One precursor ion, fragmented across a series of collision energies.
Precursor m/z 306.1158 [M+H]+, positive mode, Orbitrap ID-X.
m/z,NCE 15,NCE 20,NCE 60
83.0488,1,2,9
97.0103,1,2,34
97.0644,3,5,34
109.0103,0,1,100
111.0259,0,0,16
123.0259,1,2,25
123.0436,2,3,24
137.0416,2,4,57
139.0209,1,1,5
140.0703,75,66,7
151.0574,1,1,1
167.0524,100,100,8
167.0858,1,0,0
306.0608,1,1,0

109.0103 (C6H5S+) becomes the base peak at high energy, while 167.0524 (C9H11OS+) holds that role at low energy.
Give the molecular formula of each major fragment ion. 167.0524 C9H11OS+; 140.0703 C7H10NO2+; 137.0416 C8H9S+; 123.0436 C7H7O2+; 123.0259 C7H7S+; 111.0259 C6H7S+; 109.0103 C6H5S+; 97.0644 C6H9O+
Anyone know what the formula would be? C16H19NO3S
Report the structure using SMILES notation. Cc1cc(C(=O)NC2(c3cccs3)CCOCC2)c(C)o1
